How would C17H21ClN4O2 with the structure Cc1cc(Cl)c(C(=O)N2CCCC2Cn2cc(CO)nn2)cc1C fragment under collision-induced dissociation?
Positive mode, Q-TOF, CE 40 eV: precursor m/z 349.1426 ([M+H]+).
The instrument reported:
139.032/5  167.027/100  250.100/86
CCS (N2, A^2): 182.0
